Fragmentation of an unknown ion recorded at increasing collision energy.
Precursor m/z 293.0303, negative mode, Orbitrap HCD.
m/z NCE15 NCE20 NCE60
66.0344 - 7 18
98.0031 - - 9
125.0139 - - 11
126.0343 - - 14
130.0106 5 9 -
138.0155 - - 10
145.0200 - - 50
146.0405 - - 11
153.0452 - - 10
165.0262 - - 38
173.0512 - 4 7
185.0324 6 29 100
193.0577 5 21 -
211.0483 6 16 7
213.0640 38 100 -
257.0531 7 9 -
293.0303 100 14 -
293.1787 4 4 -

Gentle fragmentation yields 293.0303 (C11H9ClF3N2O2-) as the main ion, while stronger fragmentation makes 185.0324 (C8H4F3N2-) the main ion.
Q: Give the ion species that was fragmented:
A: [M-H]-
Q: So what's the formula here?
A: C11H10ClF3N2O2
Q: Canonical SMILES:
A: O=C(O)C1CCCN1c1ncc(C(F)(F)F)cc1Cl
Q: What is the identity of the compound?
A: 1-[3-chloro-5-(trifluoromethyl)pyridin-2-yl]-pyrrolidine-2-carboxylic acid
